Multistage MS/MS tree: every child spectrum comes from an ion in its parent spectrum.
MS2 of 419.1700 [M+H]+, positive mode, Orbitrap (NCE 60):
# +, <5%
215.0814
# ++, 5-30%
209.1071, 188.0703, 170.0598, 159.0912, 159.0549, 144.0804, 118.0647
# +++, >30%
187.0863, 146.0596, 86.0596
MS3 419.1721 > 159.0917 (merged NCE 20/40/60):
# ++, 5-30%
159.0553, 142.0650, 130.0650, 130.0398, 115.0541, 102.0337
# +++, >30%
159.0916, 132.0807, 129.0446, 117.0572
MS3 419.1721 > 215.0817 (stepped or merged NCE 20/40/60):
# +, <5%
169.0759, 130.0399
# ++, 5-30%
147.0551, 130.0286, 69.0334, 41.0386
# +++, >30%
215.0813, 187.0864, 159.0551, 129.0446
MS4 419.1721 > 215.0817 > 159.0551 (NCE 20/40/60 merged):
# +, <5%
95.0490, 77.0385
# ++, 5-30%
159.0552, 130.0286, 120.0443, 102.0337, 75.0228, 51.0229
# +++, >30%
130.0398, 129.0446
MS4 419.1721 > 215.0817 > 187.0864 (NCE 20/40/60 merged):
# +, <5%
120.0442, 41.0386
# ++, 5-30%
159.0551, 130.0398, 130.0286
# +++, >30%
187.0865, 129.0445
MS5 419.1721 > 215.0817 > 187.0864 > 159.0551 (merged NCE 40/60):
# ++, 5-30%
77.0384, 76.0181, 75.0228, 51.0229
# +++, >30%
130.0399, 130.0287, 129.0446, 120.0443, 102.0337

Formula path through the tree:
C23H23N4O4+ -(C13H12N2O4)-> C10H11N2+
C23H23N4O4+ -(C11H12N2O2)-> C12H11N2O2+ -(C3H4O)-> C9H7N2O+
C23H23N4O4+ -(C11H12N2O2)-> C12H11N2O2+ -(CO)-> C11H11N2O+ -(C2H4)-> C9H7N2O+
formula: C23H22N4O4
class: Organic acids and derivatives > Carboxylic acids and derivatives
smiles: O=C(CCCn1cnc2ccccc2c1=O)NC(Cc1c[nH]c2ccccc12)C(=O)O
